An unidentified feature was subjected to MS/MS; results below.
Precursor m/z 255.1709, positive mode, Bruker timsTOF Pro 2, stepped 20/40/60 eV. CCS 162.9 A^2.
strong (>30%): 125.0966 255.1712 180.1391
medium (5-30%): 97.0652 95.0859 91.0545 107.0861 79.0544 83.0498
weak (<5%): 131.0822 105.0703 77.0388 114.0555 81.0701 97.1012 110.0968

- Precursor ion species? [M+H]+
- Which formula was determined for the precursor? C13H23N2O3+
- State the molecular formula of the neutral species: C13H22N2O3
- Index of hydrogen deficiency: 4
- Which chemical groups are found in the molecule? methoxy; secondary amine; carbamate
- So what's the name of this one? methyl 3-({7,7-dimethyl-2-oxabicyclo[3.2.0]heptan-6-yl}amino)azetidine-1-carboxylate
- Candidate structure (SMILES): COC(=O)N1CC(NC2C3CCOC3C2(C)C)C1
